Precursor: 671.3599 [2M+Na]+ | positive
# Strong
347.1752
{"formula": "C17H25FN2O3", "instrument": "Bruker timsTOF Pro 2", "collision_energy": "40 eV", "ccs": "252.1"}
